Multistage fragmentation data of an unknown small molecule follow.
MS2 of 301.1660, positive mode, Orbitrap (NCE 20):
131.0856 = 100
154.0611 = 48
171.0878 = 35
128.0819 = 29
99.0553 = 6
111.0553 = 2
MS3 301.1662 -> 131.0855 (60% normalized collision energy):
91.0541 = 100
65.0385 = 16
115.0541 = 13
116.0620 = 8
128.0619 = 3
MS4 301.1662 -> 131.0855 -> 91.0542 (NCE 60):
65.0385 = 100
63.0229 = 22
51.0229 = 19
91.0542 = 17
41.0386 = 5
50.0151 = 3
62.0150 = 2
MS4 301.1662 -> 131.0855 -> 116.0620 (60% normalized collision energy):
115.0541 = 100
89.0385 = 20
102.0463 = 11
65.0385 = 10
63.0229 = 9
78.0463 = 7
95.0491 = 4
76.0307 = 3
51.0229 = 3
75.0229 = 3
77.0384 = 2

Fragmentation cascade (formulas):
C16H21N4O2+ -(C6H10N4O2)-> C10H11+ -(C3H4)-> C7H7+
C16H21N4O2+ -(C6H10N4O2)-> C10H11+ -(CH3)-> C9H8+
- Note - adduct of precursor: [M+H]+
- Formula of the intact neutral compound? C16H20N4O2
- Give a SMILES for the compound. Cc1noc(CCNC(=O)NC2CCCc3ccccc32)n1
